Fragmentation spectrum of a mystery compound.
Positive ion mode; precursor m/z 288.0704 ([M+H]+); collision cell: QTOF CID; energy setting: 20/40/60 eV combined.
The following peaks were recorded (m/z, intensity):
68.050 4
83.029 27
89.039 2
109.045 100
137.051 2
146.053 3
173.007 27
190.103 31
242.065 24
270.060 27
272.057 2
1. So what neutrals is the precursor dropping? H2O (water) to 270.060; CH2O2 (formic acid (or H2O + CO)) to 242.065
2. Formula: C12H14FNO4S
3. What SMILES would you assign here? Cc1cc(F)ccc1S(=O)(=O)N1CCC(C(=O)O)C1
